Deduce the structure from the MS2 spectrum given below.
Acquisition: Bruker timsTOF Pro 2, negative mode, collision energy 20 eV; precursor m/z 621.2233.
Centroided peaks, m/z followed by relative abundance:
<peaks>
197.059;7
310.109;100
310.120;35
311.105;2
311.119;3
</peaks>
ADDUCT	[2M-H]-
FORMULA	C18H17NO4
SMILES	O=C(O)C1COCCN1C(=O)c1ccc(-c2ccccc2)cc1
